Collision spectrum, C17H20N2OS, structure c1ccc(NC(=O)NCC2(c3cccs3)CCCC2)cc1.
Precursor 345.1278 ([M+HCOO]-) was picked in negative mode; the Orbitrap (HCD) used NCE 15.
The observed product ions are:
44.9979 100
92.0503 6
299.1222 22
345.1274 3
